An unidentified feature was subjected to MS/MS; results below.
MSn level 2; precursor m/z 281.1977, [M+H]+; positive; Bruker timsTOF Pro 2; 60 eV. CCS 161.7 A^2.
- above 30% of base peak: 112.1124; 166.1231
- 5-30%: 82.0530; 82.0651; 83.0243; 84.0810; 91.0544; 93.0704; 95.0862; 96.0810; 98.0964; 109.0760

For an [M+H]+ ion, the uncharged species has mass 281.1977 - 1.0073 = 280.1904 Da.
Filtering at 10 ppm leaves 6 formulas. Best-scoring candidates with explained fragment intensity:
C14H24N4O2 +1.8 ppm, 100%
C11H25FN4O3 -2.3 ppm, 49%
C9H25ClN8 +4.8 ppm, 49%
In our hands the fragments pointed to C14H24N4O2: +1.8 ppm, RDBE 5.
How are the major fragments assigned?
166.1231 C10H16NO+, loss of C4H9N3O
112.1124 C7H14N+, loss of C7H11N3O2
98.0964 C6H12N+, loss of C8H13N3O2
96.0810 C6H10N+, loss of C8H15N3O2
95.0862 C7H11+, loss of C7H14N4O2
93.0704 C7H9+, loss of C7H16N4O2
84.0810 C5H10N+, loss of C9H15N3O2; tetrahydropyridinium (piperidine type)
83.0243 C3H3N2O+, loss of C11H22N2O
82.0651 C5H8N+, loss of C9H17N3O2
Explained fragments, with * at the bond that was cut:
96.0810 *C1C(C)CCCN1*
84.0810 *CC(C)C(*)CN
83.0243 *c1nc(C)no1
82.0651 *CC(C)C(*)CN
It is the C14H24N4O2 compound drawn as Cc1noc(CCCC(=O)N2CCCC(C)C2CN)n1.
Note: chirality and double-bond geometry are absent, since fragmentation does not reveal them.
